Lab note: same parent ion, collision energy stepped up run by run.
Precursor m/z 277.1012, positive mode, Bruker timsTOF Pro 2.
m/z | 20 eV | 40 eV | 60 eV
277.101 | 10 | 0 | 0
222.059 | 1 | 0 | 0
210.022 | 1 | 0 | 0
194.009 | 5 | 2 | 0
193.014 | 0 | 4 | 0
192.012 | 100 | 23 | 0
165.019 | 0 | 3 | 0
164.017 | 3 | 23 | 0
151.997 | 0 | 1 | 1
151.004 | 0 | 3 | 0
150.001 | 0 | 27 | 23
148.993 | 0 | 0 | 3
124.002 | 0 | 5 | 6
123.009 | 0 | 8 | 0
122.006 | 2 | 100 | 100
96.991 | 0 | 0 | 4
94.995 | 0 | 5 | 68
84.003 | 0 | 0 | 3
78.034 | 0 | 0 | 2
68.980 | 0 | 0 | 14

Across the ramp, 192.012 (C9H6NO2S+) is the base peak at the low end and 122.006 (C6H4NS+) at the high end.
{"adduct": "[M+H]+", "fragments": "192.012 C9H6NO2S+; 164.017 C8H6NOS+; 150.001 C7H4NOS+; 122.006 C6H4NS+", "formula": "C14H16N2O2S", "smiles": "C(C)N(C(=O)c1nc(-c2cccs2)oc1C)C1CC1"}
